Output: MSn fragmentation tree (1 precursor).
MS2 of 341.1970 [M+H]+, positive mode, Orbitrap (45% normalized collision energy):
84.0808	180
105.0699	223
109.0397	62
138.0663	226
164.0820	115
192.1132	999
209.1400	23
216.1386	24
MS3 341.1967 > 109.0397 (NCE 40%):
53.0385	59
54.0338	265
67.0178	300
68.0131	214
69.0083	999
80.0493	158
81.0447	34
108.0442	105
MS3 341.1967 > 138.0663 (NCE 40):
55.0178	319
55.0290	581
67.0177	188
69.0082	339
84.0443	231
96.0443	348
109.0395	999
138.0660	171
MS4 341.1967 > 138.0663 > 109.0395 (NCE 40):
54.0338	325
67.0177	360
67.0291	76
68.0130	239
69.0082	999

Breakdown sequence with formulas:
C19H25N4O2+ -(C14H20N2O)-> C5H5N2O+
C19H25N4O2+ -(C13H17NO)-> C6H8N3O+ -(CH3N)-> C5H5N2O+
1. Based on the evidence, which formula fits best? C19H24N4O2
2. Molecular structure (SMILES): Cc1ccc(CC(=O)NC2CCCN(c3nc(C)cc(=O)[nH]3)C2)cc1
